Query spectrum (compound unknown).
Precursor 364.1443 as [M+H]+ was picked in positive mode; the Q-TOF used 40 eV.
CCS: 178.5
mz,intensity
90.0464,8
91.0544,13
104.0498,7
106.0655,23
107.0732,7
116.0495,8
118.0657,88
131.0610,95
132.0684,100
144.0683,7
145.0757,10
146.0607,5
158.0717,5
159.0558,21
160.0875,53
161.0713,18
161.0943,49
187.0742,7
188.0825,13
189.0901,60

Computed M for [M+H]+: 364.1443 - 1.0073 = 363.1370
Accurate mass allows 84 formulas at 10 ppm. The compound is C16H21N5O3S (+1.4 ppm, 9 rings plus double bonds).
Formulas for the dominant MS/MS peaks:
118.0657 C8H8N+, loss of C8H14N4O3S
116.0495 C8H6N+, loss of C8H16N4O3S
107.0732 C7H9N+, loss of C9H13N4O3S
106.0655 C7H8N+, loss of C9H14N4O3S
104.0498 C7H6N+, loss of C9H16N4O3S
91.0544 C7H7+, loss of C9H15N5O3S; benzyl/tropylium
90.0464 C7H6+, loss of C9H16N5O3S
Identified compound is N-{3-[(cyclohexanesulfonyl)methyl]phenyl}-2-(1H-1,2,3,4-tetrazol-1-yl)acetamide; C16H21N5O3S; O=C(Cn1cnnn1)Nc1cccc(CS(=O)(=O)C2CCCCC2)c1
